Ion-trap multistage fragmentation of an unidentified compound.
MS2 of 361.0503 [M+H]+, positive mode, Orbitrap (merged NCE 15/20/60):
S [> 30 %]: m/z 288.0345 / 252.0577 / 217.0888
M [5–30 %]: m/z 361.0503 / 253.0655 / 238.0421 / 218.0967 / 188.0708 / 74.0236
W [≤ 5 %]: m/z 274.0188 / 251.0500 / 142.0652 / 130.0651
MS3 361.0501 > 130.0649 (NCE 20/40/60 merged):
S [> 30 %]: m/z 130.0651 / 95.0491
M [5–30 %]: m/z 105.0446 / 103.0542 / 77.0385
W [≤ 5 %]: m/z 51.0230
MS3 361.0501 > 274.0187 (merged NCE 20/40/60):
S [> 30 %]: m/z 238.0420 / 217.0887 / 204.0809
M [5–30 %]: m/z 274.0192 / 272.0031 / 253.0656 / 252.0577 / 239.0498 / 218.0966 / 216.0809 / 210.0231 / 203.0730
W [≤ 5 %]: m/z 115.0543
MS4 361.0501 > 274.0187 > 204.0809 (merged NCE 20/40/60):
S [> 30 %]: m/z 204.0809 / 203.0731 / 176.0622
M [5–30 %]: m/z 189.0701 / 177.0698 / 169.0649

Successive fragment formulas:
C18H15Cl2N2O2+ -(C9H7Cl2NO2)-> C9H8N+
C18H15Cl2N2O2+ -(C3H5NO2)-> C15H10Cl2N+ -(Cl2)-> C15H10N+
Molecular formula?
C18H14Cl2N2O2
2D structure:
O=C(O)C1Cc2c([nH]c3ccccc23)C(c2ccc(Cl)cc2Cl)N1
Name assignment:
GNF-Pf-4188
